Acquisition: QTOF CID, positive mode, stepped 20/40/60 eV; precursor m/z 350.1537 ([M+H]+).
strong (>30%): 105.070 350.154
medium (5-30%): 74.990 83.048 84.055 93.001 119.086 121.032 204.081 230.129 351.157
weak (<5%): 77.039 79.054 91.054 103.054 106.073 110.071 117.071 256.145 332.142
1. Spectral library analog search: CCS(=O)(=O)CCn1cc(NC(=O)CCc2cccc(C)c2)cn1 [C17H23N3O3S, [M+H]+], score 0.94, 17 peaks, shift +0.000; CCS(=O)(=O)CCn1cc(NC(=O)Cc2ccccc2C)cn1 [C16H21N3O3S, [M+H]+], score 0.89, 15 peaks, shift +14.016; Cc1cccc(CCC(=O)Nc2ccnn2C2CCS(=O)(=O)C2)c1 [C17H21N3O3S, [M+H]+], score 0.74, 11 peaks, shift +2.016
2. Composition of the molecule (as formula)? C17H23N3O3S
3. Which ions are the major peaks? 121.032 C4H9O2S+; 119.086 C9H11+; 105.070 C8H9+; 93.001 C2H5O2S+; 84.055 C3H6N3+
4. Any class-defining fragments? 77.039 = phenyl
5. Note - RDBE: 8
6. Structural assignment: CCS(=O)(=O)CCn1cc(NC(=O)CCc2ccc(C)cc2)cn1
